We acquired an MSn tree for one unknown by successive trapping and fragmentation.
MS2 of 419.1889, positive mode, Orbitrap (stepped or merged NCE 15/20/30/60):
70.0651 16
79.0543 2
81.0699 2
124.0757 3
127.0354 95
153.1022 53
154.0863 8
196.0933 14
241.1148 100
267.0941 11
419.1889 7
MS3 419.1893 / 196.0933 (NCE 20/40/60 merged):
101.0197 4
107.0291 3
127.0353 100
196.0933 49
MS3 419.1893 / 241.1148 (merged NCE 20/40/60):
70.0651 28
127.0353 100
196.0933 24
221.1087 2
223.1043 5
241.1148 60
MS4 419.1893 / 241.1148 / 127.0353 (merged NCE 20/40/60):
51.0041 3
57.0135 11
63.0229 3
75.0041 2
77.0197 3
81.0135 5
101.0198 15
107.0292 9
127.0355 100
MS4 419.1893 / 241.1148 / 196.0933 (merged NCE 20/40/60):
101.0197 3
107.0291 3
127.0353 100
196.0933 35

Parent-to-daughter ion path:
C21H25F2N4O3+, minus C10H13N3O3 gives C11H12F2N+
C21H25F2N4O3+, minus C9H10N2O2 gives C12H15F2N2O+, minus C5H10N2O gives C7H5F2+
C21H25F2N4O3+, minus C9H10N2O2 gives C12H15F2N2O+, minus CH3NO gives C11H12F2N+
{"adduct": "[M+H]+", "formula": "C21H24F2N4O3", "smiles": "N1(Cc2ccc(F)cc2F)CCCC(NC(=O)NCc2noc3c2CCCC3)C1=O"}
